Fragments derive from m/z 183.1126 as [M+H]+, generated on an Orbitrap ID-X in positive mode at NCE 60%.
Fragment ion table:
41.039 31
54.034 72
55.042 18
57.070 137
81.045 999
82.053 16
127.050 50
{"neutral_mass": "182.1055", "candidate_formulas": "C9H14N2O2 (-1.1 ppm), C4H15ClN6 (+3.6 ppm)", "formula": "C9H14N2O2", "fragments": "127.050 C5H7N2O2+, 81.045 C4H5N2+, 57.070 C4H9+, 41.039 C3H5+", "diagnostic_ions": "57.070 = butyl cation", "smiles": "CC(C)(C)n1cc(CC(=O)O)cn1"}
